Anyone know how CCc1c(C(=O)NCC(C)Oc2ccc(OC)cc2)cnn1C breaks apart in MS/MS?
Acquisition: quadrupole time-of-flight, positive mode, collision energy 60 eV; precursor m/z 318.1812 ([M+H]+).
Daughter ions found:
(82.0291,18) <C4H4NO+>
(92.0500,40) <C6H6N+>
(109.0764,56) <C6H9N2+>
(122.0475,15) <C6H6N2O+>
(135.0555,50) <C7H7N2O+>
(137.0715,100) <C7H9N2O+>
(138.0694,26) <C8H10O2+>
(152.0825,14) <C7H10N3O+>
Ion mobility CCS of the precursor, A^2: 174.1
